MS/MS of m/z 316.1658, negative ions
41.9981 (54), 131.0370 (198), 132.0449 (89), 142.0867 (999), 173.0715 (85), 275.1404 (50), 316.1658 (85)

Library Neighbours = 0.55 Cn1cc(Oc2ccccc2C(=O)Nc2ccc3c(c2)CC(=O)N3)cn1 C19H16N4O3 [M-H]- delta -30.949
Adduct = [M-H]-
Neutral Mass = 317.1739
Candidate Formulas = C10H20FN9O2 (+2.1 ppm), C17H23N3O3 (-2.7 ppm), C17H26ClF2N (+2.8 ppm), C10H23N9OS (-4.9 ppm); 13 CHNOPSFCl formulas within 5 ppm
Formula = C17H23N3O3
Fragments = 173.0715 C10H9N2O-; 142.0867 C7H12NO2-; 41.9981 CNO-
Diagnostic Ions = 41.9981 = cyanate
Smiles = C(C)(C)(O)C(C)(C)NC(=O)Nc1c(C)noc1-c1ccccc1
Instrument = Orbitrap ID-X
Collision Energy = 20% (normalized)
